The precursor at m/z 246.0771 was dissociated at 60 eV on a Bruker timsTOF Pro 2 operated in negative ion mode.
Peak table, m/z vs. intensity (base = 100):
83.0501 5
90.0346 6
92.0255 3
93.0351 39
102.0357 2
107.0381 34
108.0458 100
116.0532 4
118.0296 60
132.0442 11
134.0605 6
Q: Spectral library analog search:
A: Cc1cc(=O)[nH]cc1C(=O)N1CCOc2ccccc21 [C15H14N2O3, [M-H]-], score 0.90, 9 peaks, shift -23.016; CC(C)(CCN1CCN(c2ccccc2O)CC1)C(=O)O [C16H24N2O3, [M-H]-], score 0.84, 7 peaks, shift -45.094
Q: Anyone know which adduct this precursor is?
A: [M-H]-
Q: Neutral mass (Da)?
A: 247.0845
Q: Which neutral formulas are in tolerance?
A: C13H13NO4 (-0.3 ppm), C8H16F3NO2S (-4.1 ppm), C10H14FNO5 (-5.0 ppm), C11H18FNS2 (-8.5 ppm); 13 CHNOPSFCl formulas within 10 ppm
Q: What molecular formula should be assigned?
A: C13H13NO4
Q: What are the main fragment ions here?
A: 134.0605 C8H8NO-, 132.0442 C8H6NO-, 118.0296 C7H4NO-, 108.0458 C6H6NO-, 107.0381 C6H5NO-, 93.0351 C6H5O-, 90.0346 C6H4N-, 83.0501 C5H7O-
Q: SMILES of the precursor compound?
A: O=C(C1CC1)N1CC(C(=O)O)Oc2ccccc21
